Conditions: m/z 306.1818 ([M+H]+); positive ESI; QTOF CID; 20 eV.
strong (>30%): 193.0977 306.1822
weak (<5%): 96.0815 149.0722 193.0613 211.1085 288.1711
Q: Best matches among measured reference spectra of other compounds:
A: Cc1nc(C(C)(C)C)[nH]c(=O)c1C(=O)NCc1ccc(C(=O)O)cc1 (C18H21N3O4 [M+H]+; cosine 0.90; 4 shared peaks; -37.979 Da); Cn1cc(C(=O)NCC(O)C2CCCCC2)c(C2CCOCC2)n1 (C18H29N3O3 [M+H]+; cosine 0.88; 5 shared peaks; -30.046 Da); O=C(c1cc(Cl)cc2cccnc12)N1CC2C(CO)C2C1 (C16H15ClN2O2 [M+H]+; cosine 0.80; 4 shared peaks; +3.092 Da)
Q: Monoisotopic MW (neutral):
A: 305.1739
Q: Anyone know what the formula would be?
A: C16H23N3O3
Q: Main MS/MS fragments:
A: 288.1711 C16H22N3O2+; 193.0977 C10H13N2O2+
Q: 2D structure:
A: CC1Cc2c(C(=O)N3CC(O)(C4CC4)C3)nn(C)c2C(C)O1
Q: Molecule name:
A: rac-3-cyclopropyl-1-[(5R,7S)-1,5,7-trimethyl-1H,4H,5H,7H-pyrano[3,4-c]pyrazole-3-carbonyl]azetidin-3-ol
